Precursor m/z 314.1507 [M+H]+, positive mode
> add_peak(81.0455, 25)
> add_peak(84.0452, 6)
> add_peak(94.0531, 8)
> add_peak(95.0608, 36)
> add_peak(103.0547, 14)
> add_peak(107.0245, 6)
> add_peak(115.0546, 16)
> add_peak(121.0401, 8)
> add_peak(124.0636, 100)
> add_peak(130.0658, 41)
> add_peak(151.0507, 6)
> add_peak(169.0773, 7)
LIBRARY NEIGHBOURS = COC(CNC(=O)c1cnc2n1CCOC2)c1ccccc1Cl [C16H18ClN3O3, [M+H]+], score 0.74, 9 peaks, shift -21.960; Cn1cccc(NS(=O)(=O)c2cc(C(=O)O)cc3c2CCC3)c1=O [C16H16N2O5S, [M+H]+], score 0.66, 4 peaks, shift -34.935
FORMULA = C17H19N3O3
SMILES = COC1c2ccccc2CC1NC(=O)c1cnc2n1CCOC2
NAME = rac-N-[(1R,2S)-1-methoxy-2,3-dihydro-1H-inden-2-yl]-5H,6H,8H-imidazo[2,1-c][1,4]oxazine-3-carboxamide
INSTRUMENT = Bruker timsTOF Pro 2
COLLISION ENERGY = 60 eV
CCS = 179.8
